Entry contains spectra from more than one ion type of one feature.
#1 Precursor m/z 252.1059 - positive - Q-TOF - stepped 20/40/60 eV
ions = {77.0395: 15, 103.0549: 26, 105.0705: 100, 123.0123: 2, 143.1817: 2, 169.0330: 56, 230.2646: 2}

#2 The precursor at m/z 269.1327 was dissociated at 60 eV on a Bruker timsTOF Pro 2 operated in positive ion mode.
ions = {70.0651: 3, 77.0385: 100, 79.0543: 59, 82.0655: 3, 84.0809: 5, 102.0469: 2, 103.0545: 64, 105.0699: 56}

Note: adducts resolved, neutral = 268.1252 from 252.1059 as [M+H-NH3]+; 268.1254 from 269.1327 as [M+H]+.
Q: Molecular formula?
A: C13H20N2O2S
Q: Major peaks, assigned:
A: from the [M+H-NH3]+ precursor, 169.0330 C8H9O2S+, 105.0705 C8H9+, 103.0549 C8H7+, 77.0395 C6H5+
Q: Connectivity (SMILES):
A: Cc1ccc(S(=O)(=O)N2CCCC2CN)c(C)c1
Q: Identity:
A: 1-[1-(2,4-dimethylbenzenesulfonyl)pyrrolidin-2-yl]methanamine
